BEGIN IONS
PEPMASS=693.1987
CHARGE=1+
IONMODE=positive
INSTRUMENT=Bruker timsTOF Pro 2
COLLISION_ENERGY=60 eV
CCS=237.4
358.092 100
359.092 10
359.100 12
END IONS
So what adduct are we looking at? [2M+Na]+
If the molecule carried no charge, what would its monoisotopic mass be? 335.1037
Based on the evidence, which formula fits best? C16H18ClN3O3
Major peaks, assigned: 358.092 C16H18ClN3NaO3+
